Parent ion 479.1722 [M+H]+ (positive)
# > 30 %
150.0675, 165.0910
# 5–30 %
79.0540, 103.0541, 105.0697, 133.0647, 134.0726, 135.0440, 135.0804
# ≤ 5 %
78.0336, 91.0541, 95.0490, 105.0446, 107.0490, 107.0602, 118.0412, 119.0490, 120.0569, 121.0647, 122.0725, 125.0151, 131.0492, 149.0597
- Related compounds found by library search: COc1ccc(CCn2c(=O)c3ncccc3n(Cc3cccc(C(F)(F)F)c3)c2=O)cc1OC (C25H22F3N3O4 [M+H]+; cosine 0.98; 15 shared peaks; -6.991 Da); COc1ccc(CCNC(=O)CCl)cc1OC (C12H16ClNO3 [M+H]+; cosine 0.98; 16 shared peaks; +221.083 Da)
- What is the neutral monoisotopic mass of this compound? 478.1652
- Candidate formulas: C21H28ClN6O3P (0.0 ppm), C25H23FN4O5 (-0.7 ppm), C16H25F3N10S2 (-1.7 ppm), C12H28ClFN10O5S (+2.5 ppm), C20H32ClF4O4P (-2.9 ppm); 164 CHNOPSFCl formulas within 5 ppm
- Which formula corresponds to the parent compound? C25H23FN4O5
- Elemental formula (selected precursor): C25H24FN4O5+
- Proposed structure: COc1ccc(CCn2c(=O)c3ncccc3n(CC(=O)Nc3ccc(F)cc3)c2=O)cc1OC
- Which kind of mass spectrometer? Orbitrap ID-X
- CE: NCE 60%
